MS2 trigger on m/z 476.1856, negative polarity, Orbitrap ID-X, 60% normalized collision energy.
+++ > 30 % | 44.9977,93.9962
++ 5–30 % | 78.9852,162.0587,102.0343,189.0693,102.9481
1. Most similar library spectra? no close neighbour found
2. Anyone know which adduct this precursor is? [M+HCOO]-
3. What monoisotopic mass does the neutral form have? 431.1879
4. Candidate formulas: C20H31F2N3OS2 (-0.6 ppm), C22H29N3O4S (-1.1 ppm), C18H36F2NO2PS2 (-4.4 ppm), C20H28F3N3O2S (+4.6 ppm); 72 CHNOPSFCl formulas within 5 ppm
5. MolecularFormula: C22H29N3O4S
6. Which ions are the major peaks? 162.0587 C6H12NO2S-; 102.0343 C7H4N-; 93.9962 CH4NO2S-
7. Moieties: methoxy; sulfonamide; urea; benzene ring; piperidine
8. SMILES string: COC1(CNC(=O)NC(c2ccccc2)c2ccccc2)CCN(S(C)(=O)=O)CC1
